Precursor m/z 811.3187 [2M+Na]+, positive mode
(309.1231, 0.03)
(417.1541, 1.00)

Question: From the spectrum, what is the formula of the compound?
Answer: C21H22N4O4
Question: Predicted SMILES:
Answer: CN(C(=O)CCc1nc(-c2ccco2)no1)C1CCCN(c2ccccc2)C1=O
Question: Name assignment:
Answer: 3-[3-(furan-2-yl)-1,2,4-oxadiazol-5-yl]-N-methyl-N-(2-oxo-1-phenylpiperidin-3-yl)propanamide
Question: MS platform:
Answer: Bruker timsTOF Pro 2
Question: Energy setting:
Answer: 40 eV
Question: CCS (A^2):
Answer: 250.3
